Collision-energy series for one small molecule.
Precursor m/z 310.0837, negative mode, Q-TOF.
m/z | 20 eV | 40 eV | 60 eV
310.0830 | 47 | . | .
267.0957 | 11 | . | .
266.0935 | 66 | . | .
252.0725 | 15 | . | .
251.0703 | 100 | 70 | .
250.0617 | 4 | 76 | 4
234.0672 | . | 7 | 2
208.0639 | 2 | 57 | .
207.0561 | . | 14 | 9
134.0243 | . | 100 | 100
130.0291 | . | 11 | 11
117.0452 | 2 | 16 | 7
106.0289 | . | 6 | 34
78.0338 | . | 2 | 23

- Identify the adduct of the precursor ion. [M-H]-
- Fragment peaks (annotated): 266.0935 C15H12N3O2-, 250.0617 C14H8N3O2-, 134.0243 C7H4NO2-, 130.0291 C8H4NO-, 117.0452 C7H5N2-, 106.0289 C6H4NO-
- Formula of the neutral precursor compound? C16H13N3O4
- Write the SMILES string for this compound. COc1ccc(NC(=O)c2cn3ccccc3n2)c(C(=O)O)c1
- Substance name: 2-{imidazo[1,2-a]pyridine-2-amido}-5-methoxybenzoic acid
